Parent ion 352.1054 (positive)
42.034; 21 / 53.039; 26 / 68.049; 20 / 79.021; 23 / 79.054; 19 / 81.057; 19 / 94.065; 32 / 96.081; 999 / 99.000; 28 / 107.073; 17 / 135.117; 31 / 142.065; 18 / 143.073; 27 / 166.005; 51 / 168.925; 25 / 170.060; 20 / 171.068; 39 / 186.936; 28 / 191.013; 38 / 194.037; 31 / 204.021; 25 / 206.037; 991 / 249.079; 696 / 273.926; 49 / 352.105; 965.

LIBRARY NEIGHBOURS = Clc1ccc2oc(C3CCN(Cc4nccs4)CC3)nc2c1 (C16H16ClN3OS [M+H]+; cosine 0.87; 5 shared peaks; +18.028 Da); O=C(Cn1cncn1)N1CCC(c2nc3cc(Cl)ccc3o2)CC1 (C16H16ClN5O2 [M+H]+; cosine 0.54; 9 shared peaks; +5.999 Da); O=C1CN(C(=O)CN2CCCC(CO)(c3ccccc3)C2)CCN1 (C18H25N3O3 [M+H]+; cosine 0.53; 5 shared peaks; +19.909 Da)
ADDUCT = [M+H]+
CANDIDATE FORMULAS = C10H19F2NO10 (+1.2 ppm), C12H16F3N5O2S (+1.3 ppm), C16H18ClN3O4 (-1.3 ppm), C11H21ClF3N3O2S (-3.9 ppm), C15H15F2N5OS (+4.5 ppm); 45 CHNOPSFCl formulas within 5 ppm
FORMULA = C16H18ClN3O4
SMILES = O=C(O)CNC(=O)CN1CCC(c2nc3cc(Cl)ccc3o2)CC1
INSTRUMENT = Orbitrap ID-X, MSn scans merged into one pseudo-MS2
COLLISION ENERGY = stepped or merged NCE 15/20/30/40/60
